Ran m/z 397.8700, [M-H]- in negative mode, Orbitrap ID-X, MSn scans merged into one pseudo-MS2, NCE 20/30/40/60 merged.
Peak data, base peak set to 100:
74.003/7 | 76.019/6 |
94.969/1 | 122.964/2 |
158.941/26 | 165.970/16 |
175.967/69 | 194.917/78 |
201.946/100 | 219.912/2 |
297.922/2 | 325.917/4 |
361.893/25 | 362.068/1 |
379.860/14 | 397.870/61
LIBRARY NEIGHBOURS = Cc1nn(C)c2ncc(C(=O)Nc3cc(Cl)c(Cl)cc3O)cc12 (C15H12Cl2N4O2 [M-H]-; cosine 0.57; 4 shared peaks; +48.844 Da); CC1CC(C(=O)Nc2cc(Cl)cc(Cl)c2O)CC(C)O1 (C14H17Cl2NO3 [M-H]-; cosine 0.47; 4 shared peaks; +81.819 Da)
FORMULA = C13H6Cl5NO3
PRECURSOR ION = C13H5Cl5NO3-
SMILES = O=C(Nc1cc(Cl)cc(Cl)c1O)c1c(O)c(Cl)cc(Cl)c1Cl
NAME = Oxyclozanide
